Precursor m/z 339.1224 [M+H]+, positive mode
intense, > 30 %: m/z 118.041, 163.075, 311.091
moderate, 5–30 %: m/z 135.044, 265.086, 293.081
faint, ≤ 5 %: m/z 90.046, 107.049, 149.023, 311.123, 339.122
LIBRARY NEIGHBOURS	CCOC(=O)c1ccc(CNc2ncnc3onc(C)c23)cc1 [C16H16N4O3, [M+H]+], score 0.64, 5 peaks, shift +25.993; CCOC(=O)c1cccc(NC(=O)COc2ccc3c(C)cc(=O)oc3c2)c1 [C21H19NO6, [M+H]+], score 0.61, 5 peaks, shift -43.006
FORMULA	C20H18O5
FRAGMENTS	311.091 C18H15O5+; 163.075 C10H11O2+; 118.041 C8H6O+
SMILES	CCOC(=O)c1ccc(COc2ccc3c(C)cc(=O)oc3c2)cc1
INSTRUMENT	Orbitrap ID-X
COLLISION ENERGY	30% (normalized)
